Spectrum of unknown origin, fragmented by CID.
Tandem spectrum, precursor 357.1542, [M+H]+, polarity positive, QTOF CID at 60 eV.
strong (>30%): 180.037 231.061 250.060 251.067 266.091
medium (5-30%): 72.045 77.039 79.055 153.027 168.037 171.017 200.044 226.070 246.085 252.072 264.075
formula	C16H19F3N4O2
smiles	CN(C)C(=O)CC1(O)CCCN(c2nc(C(F)(F)F)ccc2C#N)C1
